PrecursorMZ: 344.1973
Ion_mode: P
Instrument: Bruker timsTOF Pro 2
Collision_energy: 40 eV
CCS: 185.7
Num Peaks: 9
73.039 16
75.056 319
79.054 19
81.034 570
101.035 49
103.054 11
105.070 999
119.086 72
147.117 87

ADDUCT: [M+H]+
NEUTRAL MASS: 343.1896
CANDIDATE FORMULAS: C19H25N3O3 (+1.3 ppm), C15H29F3NO2P (+3.6 ppm), C12H22FN9O2 (+5.8 ppm), C19H25F4N (-6.7 ppm), C15H21N9O (+9.1 ppm); 38 CHNOPSFCl formulas within 10 ppm
FORMULA: C19H25N3O3
SMILES: Cc1ccccc1CC(C)(C)NC(=O)CNC(=O)NCc1ccco1
